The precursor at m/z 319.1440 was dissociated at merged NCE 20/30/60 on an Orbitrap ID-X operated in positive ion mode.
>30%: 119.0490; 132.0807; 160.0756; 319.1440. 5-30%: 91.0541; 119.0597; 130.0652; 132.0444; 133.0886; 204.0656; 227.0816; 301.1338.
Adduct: [M+H]+
Neutral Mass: 318.1368
Precursor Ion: C20H19N2O2+
Fragments: 227.0816 C13H11N2O2+, 160.0756 C10H10NO+, 133.0886 C9H11N+, 132.0807 C9H10N+, 132.0444 C8H6NO+
Diagnostic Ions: 91.0541 = benzyl/tropylium
Formula: C20H18N2O2
Rdbe: 13
Groups: amide, benzene ring
Name: 1-{[5-(4-methylphenyl)-3-isoxazolyl]carbonyl}-1,2,3,4-tetrahydroquinoline
Smiles: c1cccc2c1CCCN2C(=O)c1cc(-c2ccc(C)cc2)on1
